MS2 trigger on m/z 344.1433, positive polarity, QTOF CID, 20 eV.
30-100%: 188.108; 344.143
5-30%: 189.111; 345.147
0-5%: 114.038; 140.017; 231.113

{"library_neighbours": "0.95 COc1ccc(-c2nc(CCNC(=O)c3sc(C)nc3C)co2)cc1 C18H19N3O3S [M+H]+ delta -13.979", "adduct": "[M+H]+", "neutral_mass": "343.1354", "candidate_formulas": "C18H21N3O2S (+1.7 ppm), C17H23ClFNO3 (+2.8 ppm), C14H21N3O7 (-5.6 ppm), C18H18FN3O3 (+8.2 ppm); 59 CHNOPSFCl formulas within 10 ppm", "formula": "C18H21N3O2S", "smiles": "CCc1ncc(C(=O)NCc2cccc(N3CCCCC3=O)c2)s1"}
